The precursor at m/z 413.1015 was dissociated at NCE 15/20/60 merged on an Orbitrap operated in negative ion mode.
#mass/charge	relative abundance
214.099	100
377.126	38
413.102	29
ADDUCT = [M+Cl]-
FORMULA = C20H18N4O4
NEUTRAL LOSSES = ClH (hydrogen chloride) to 377.126
SMILES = N(C(=O)Nc1ccc2c(c1)OCO2)c1ccc2nc3n(c(=O)c2c1)CCCC3
NAME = 3-(2H-1,3-BENZODIOXOL-5-YL)-1-{11-OXO-6H,7H,8H,9H,11H-PYRIDO[2,1-B]QUINAZOLIN-2-YL}UREA
